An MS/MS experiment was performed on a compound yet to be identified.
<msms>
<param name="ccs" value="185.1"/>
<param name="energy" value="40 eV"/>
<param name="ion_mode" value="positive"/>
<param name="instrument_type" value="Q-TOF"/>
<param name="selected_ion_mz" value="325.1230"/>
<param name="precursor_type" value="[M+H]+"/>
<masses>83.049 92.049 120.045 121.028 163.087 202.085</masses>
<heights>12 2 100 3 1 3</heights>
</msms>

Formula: C15H20N2O4S
Smiles: CS(=O)(=O)CCNC(=O)c1ccc(NC(=O)C2CC2C)cc1
